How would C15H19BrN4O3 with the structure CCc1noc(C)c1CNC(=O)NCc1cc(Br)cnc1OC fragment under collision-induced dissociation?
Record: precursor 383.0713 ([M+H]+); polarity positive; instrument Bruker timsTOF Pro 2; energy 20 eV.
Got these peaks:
Strong, over 30%:
112.076 [C6H10NO+] 199.971 [C7H7BrNO+] 242.977 [C8H8BrN2O2+] 272.004 [C9H11BrN3O2+] 383.072 [C15H20BrN4O3+]
Medium, 5 to 30%:
124.077 [C7H10NO+] 167.082 [C8H11N2O2+] 216.998 [C7H10BrN2O+]
Weak, up to 5%:
96.045 [C5H6NO+] 169.961 [C6H5BrN+] 181.098 [C9H13N2O2+]
